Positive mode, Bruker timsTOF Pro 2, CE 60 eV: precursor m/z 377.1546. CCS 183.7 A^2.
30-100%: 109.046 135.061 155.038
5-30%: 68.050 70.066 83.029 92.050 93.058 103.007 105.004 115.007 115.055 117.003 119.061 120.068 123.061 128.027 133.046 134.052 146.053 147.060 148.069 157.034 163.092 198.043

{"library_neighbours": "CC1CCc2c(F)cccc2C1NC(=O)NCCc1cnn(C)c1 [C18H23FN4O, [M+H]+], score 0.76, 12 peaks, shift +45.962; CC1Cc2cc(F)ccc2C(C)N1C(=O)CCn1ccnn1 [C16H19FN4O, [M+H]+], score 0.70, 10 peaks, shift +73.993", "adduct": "[M+H]+", "formula": "C19H22ClFN4O", "fragments": "135.061 C9H8F+, 109.046 C7H6F+, 70.066 C4H8N+", "diagnostic_ions": "109.046 = fluorobenzyl, 70.066 = pyrrolinium (proline/pyrrolidine immonium)", "smiles": "O=C(NCC1(Cc2ccc(F)cc2)CC1)N1CCC(n2cc(Cl)cn2)C1"}
